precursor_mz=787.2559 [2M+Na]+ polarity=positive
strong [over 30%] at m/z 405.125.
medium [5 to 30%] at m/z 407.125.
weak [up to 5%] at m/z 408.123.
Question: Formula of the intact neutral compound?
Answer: C21H22N2O3S
Question: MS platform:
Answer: Bruker timsTOF Pro 2
Question: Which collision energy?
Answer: stepped 20/40/60 eV
Question: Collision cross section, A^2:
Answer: 280.6
